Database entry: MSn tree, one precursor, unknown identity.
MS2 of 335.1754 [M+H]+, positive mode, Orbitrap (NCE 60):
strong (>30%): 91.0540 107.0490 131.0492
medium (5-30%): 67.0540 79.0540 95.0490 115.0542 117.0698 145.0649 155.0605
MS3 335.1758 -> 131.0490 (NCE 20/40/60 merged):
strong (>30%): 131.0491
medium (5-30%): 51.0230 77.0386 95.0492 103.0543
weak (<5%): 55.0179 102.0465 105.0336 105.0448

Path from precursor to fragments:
C21H23N2O2+ -(C12H16N2O)-> C9H7O+
Question: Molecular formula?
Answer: C21H22N2O2
Question: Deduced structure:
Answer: N#Cc1ccc(OCCNC2CC3(CCC3)Oc3ccccc32)cc1
